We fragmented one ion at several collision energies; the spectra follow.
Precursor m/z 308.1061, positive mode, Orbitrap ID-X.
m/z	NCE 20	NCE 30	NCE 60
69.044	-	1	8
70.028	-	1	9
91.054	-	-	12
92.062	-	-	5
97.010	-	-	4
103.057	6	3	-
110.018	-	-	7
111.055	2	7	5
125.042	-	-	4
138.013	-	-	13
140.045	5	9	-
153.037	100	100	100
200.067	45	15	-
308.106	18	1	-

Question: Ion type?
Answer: [M+H]+
Question: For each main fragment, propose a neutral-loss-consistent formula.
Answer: 153.037 C8H9OS+, 138.013 C7H6OS+
Question: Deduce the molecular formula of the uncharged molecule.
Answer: C14H17N3O3S
Question: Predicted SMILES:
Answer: CCc1sc(C(=O)N2CCN3C(=O)NC(=O)C3C2)cc1C
